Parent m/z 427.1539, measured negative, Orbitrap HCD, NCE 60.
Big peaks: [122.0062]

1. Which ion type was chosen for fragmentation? [M+Cl]-
2. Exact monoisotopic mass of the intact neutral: 392.1848
3. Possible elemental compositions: C22H24N4O3 (-0.9 ppm), C19H33FO3S2 (-2.6 ppm), C17H33ClF3O2P (-3.5 ppm), C19H25FN4O4 (-3.8 ppm); 45 CHNOPSFCl formulas within 5 ppm
4. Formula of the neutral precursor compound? C22H24N4O3
5. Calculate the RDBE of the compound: 13
